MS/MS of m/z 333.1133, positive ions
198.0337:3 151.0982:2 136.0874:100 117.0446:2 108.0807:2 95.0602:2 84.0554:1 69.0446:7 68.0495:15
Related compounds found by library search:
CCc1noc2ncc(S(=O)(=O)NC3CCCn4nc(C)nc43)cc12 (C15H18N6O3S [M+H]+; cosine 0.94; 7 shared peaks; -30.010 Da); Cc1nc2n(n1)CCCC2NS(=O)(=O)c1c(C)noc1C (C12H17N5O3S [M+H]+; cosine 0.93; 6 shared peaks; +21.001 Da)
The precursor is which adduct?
[M+H]+
Possible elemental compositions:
C14H16N6O2S (+1.4 ppm), C11H17FN6O3S (-2.0 ppm), C11H26ClN2O3PS (-9.0 ppm); 78 CHNOPSFCl formulas within 10 ppm
Molecular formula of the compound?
C14H16N6O2S
Ion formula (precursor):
C14H17N6O2S+
Product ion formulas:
136.0874 C7H10N3+, 68.0495 C4H6N+
Write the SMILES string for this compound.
C1CCn2nc(C)nc2C1NS(=O)(=O)c1cnc(C)c(C#N)c1
What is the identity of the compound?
5-cyano-6-methyl-N-{2-methyl-5H,6H,7H,8H-[1,2,4]triazolo[1,5-a]pyridin-8-yl}pyridine-3-sulfonamide
Instrument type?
Bruker timsTOF Pro 2
CE:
40 eV
CCS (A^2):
180.6
